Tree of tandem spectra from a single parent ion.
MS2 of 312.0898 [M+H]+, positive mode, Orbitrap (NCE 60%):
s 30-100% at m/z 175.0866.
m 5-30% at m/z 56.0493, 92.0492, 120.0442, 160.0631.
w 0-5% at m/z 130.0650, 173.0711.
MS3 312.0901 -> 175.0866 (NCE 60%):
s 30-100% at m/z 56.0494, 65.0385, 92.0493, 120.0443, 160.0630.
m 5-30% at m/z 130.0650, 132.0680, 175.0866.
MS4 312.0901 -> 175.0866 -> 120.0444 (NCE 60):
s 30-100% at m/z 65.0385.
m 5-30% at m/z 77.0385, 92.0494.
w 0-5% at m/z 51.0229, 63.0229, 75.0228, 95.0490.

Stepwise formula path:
C17H15ClN3O+ -(C7H4ClN)-> C10H11N2O+ -(C3H5N)-> C7H6NO+
FORMULA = C17H14ClN3O
SMILES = CCc1nc2ccccc2c(=O)n1N=Cc1ccc(Cl)cc1
